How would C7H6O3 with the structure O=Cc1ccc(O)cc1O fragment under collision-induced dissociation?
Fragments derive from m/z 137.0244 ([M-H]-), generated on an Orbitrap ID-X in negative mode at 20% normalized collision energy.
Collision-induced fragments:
91.0186 → 5
93.0342 → 8
109.0292 → 8
135.0086 → 23
137.0241 → 100
